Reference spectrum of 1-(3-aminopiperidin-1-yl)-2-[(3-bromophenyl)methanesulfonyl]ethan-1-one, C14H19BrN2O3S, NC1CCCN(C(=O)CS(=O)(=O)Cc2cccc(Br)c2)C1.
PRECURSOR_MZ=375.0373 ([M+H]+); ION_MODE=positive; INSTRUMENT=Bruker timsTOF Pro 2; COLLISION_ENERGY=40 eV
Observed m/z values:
big peaks (above 30% of base peak): [168.965 [C7H6Br+]]
mid-size peaks (5-30%): [68.051 [C4H6N+] 83.073 [C5H9N+] 84.082 [C5H10N+] 182.982]
small peaks (below 5%): [90.047 [C7H6+] 110.061 [C6H8NO+] 125.086 169.973 [C7H7Br+] 170.968 172.044 [C7H10NO2S+]]
CCS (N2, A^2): 172.3
